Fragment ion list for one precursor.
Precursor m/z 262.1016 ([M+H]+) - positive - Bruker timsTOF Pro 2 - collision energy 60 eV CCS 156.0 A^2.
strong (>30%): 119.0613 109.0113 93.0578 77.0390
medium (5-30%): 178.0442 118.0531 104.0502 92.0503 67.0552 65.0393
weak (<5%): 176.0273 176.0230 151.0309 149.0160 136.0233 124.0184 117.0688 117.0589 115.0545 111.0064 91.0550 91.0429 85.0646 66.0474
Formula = C13H15N3OS
Groups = thioether, benzene ring
Smiles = c1ccc(-n2cnnc2SCC2CCCO2)cc1
